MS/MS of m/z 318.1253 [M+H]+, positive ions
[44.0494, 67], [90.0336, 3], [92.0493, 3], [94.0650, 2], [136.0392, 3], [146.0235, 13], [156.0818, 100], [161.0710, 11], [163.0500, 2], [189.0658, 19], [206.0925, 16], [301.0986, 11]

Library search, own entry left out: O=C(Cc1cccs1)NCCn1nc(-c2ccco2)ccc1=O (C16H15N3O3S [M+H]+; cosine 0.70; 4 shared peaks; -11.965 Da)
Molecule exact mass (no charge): 317.1176
Predicted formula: C16H16FN3O3
Give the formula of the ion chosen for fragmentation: C16H17FN3O3+
For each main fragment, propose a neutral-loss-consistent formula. 206.0925 C10H12N3O2+, 189.0658 C10H9N2O2+, 156.0818 C8H11FNO+, 146.0235 C8H4NO2+, 44.0494 C2H6N+
Precursor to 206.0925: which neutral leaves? C6H5FO
Q: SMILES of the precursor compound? NC(=O)c1cccc(NC(=O)NCCOc2ccc(F)cc2)c1
Instrument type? Orbitrap ID-X
Which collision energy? stepped or merged NCE 20/30/60
